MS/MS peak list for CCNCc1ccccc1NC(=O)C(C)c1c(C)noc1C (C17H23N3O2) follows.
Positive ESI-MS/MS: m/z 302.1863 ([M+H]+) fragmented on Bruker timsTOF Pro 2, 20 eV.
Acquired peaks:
ProductMz;Height;Annotation
174.0923;0.062;C11H12NO+
213.1032;0.069;C13H13N2O+
215.1184;0.098;C13H15N2O+
257.1291;1.000;C15H17N2O2+
302.1869;0.176;C17H24N3O2+
